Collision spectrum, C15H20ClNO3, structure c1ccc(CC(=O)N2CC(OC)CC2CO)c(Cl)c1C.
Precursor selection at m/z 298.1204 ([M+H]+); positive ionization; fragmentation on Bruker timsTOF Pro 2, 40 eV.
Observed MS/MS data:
[77.0390,27] [82.0657,108] [100.0765,178] [103.0548,71] [132.1027,187] [139.0318,1000].
CCS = 165.0
